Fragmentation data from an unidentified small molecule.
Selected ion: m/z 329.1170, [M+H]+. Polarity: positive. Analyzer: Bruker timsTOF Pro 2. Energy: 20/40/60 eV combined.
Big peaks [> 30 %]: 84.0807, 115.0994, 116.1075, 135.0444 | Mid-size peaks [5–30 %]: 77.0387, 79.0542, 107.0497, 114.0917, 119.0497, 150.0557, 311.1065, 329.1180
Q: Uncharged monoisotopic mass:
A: 328.1093
Q: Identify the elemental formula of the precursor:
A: C14H21N2O5S+
Q: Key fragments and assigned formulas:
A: 311.1065 C14H19N2O4S+, 135.0444 C8H7O2+, 116.1075 C6H14NO+, 115.0994 C6H13NO+, 114.0917 C6H12NO+, 107.0497 C7H7O+, 84.0807 C5H10N+, 77.0387 C6H5+
Q: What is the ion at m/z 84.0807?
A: C5H10N+
Q: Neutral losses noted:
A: H2O (water) to 311.1065
Q: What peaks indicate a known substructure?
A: 77.0387 = phenyl
Q: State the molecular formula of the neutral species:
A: C14H20N2O5S
Q: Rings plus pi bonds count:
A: 6
Q: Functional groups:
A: carboxylic acid; sulfonamide; benzene ring; morpholine
Q: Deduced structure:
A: CC1(C)CN(S(=O)(=O)NCc2cccc(C(=O)O)c2)CCO1
